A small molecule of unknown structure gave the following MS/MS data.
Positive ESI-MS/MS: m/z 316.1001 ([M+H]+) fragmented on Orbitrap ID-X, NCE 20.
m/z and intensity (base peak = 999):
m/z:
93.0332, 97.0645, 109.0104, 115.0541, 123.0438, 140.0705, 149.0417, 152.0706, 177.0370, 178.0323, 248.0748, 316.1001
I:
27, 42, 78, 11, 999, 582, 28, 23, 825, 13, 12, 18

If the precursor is [M+H]+, then M = 316.1001 - 1.0073 = 315.0928 Da.
5 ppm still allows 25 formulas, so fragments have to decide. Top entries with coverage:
C17H17NO3S -0.3 ppm, 100%
C11H18N5O2PS +3.0 ppm, 100%
C14H18FNO4S -3.9 ppm, 100%
C10H14FN7O2S +4.6 ppm, 100%
Result: C17H17NO3S (-0.3 ppm, RDBE 10). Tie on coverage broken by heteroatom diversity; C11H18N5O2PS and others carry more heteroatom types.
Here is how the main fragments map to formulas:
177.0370 C10H9OS+, loss of C7H9NO2
140.0705 C7H10NO2+, loss of C10H8OS
123.0438 C7H7O2+, loss of C10H11NOS
109.0104 C6H5S+, loss of C11H13NO3
97.0645 C6H9O+, loss of C11H9NO2S
Substructure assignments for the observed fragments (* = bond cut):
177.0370 *CC(c1ccsc1)c1ccco1
140.0705 *NC(=O)c1cc(C)oc1C
123.0438 *C(=O)c1cc(C)oc1C
109.0104 *CC(*)c1ccsc1
Hence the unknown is Cc1cc(C(=O)NCC(c2ccsc2)c2ccco2)c(C)o1, corresponding to C17H17NO3S.
